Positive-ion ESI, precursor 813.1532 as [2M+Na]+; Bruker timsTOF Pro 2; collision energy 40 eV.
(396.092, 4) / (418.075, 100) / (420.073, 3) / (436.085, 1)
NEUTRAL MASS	395.0839
FORMULA	C18H18FNO6S
PRECURSOR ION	C36H36F2N2NaO12S2+
